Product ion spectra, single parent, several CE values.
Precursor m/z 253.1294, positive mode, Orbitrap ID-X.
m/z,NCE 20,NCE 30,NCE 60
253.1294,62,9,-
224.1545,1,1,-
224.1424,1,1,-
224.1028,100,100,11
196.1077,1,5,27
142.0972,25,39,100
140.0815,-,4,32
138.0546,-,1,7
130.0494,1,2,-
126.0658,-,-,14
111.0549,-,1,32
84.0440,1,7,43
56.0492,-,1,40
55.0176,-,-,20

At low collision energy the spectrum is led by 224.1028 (C10H14N3O3+); at high energy, 142.0972 (C6H12N3O+) takes over.
- Precursor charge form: [M+H]+
- Neutral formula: C11H16N4O3
- Predicted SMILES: O=C1CC(C(=O)N2CCN3C(=O)NCC3C2)CN1
